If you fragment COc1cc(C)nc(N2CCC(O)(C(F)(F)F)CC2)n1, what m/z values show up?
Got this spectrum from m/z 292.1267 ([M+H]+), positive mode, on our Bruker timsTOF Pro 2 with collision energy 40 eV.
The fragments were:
|| idx || MZ || I || ion ||
|| 1 || 123.0563 || 43 ||  ||
|| 2 || 132.0627 || 7 || C6H8F2N+ ||
|| 3 || 152.0828 || 85 ||  ||
|| 4 || 163.0486 || 6 ||  ||
|| 5 || 164.0826 || 7 ||  ||
|| 6 || 178.0980 || 10 || C9H12N3O+ ||
|| 7 || 191.0800 || 13 ||  ||
|| 8 || 209.0906 || 62 ||  ||
|| 9 || 219.0753 || 10 ||  ||
|| 10 || 246.0858 || 28 || C10H11F3N3O+ ||
|| 11 || 254.1106 || 6 ||  ||
|| 12 || 260.1014 || 13 || C11H13F3N3O+ ||
|| 13 || 272.1014 || 14 ||  ||
|| 14 || 274.1172 || 40 || C12H15F3N3O+ ||
|| 15 || 290.1120 || 7 ||  ||
|| 16 || 292.1277 || 100 || C12H17F3N3O2+ ||
